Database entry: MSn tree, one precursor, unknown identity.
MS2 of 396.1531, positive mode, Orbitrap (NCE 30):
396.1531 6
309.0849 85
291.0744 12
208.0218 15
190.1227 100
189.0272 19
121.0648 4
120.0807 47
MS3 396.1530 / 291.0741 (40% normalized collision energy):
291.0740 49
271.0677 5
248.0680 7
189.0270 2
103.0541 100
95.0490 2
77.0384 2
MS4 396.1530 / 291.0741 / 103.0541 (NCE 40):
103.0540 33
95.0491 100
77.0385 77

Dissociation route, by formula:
C19H21F3N3O3+, minus C4H11NO2 gives C15H10F3N2O+, minus C7H3F3N2O gives C8H7+
1. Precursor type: [M+H]+
2. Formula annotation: C19H20F3N3O3
3. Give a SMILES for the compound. [nH]1cc(C(F)(F)F)cc(C(=O)NC(CN2CCOCC2)c2ccccc2)c1=O
